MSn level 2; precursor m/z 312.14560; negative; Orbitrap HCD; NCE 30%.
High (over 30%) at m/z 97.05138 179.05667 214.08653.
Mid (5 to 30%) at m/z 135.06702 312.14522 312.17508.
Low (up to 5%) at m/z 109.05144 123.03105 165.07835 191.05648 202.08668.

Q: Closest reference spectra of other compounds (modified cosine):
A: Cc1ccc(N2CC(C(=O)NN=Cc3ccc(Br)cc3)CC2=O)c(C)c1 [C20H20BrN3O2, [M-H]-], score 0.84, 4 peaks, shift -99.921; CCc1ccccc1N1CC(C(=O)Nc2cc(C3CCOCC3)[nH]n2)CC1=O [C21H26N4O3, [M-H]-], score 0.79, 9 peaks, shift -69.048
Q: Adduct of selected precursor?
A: [M-H]-
Q: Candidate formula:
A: C16H19N5O2
Q: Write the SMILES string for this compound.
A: CCc1ccccc1N1CC(C(=O)Nc2n[nH]c(C)n2)CC1=O
